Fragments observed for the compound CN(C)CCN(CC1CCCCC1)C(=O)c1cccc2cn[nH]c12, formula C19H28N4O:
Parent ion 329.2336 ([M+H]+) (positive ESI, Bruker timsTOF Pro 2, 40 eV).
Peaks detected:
strong (>30%): 145.0413 [C8H5N2O+] 188.0822 [C10H10N3O+] 284.1764 [C17H22N3O+]
medium (5-30%): 144.0563 [C8H6N3+]
weak (<5%): 97.1020 [C7H13+] 117.0456 [C7H5N2+]
Collision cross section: 183.1
